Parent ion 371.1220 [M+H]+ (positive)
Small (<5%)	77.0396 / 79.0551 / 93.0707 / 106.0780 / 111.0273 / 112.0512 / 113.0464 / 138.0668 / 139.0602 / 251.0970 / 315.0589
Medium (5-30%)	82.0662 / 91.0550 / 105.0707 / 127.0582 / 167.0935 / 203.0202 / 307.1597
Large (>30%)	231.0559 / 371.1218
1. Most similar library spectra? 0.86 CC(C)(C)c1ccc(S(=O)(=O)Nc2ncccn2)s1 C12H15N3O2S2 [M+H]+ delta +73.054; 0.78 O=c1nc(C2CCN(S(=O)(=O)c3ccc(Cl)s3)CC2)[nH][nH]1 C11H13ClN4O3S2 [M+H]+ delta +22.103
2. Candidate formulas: C10H23ClF3N4O3P (-0.3 ppm), C15H22N4O3S2 (+3.8 ppm), C11H19F5N2O6 (-4.3 ppm), C10H20FN6O6P (-5.1 ppm); 122 CHNOPSFCl formulas within 10 ppm
3. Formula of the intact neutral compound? C15H22N4O3S2
4. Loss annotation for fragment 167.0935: C8H12O2S2
5. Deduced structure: CC(C)(C)c1ccc(S(=O)(=O)N2CCC(c3nc(=O)[nH][nH]3)CC2)s1
6. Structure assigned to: 5-{1-[(5-tert-butylthiophen-2-yl)sulfonyl]piperidin-4-yl}-2,3-dihydro-1H-1,2,4-triazol-3-one
7. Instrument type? Bruker timsTOF Pro 2
8. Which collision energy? 20/40/60 eV combined
9. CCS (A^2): 190.9
